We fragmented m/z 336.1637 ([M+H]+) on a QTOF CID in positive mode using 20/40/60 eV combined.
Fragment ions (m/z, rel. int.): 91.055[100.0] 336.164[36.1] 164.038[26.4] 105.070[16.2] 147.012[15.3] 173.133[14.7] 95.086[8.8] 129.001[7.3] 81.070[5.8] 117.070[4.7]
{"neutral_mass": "335.1555", "precursor_ion": "C18H26NO3S+", "fragments": "173.133 C13H17+, 164.038 C5H10NO3S+, 147.012 C5H7O3S+, 105.070 C8H9+, 91.055 C7H7+", "diagnostic_ions": "91.055 = benzyl/tropylium", "formula": "C18H25NO3S", "rdbe": "7", "groups": "amide; benzene ring", "name": "N-(2-benzylcyclohexyl)-1,1-dioxo-1lambda6-thiolane-3-carboxamide", "smiles": "O=C(NC1CCCCC1Cc1ccccc1)C1CCS(=O)(=O)C1"}
